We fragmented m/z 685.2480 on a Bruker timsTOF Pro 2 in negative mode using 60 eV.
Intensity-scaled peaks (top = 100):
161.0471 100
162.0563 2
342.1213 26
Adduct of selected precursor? [2M-H]-. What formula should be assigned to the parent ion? C32H33N10O8-. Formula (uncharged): C16H17N5O4. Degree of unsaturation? 11. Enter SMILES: NC(=O)c1cnn2c(C(=O)N3CC4CCCC4(C(=O)O)C3)ccnc12. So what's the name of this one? (3aS,6aR)-2-{3-carbamoylpyrazolo[1,5-a]pyrimidine-7-carbonyl}-octahydrocyclopenta[c]pyrrole-3a-carboxylic acid.
